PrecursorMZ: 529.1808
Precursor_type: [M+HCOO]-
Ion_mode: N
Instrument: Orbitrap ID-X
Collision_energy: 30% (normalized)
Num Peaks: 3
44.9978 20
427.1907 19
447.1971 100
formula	C25H31ClF2O5
fragments	447.1971 C25H29F2O5-, 44.9978 CHO2-
class	Lipids and lipid-like molecules > Steroids and steroid derivatives > Pregnane steroids
smiles	CCC(=O)OC1(C(=O)CCl)C(C)CC2C3CC(F)C4=CC(=O)C=CC4(C)C3(F)C(O)CC21C
name	Halobetasol propionate
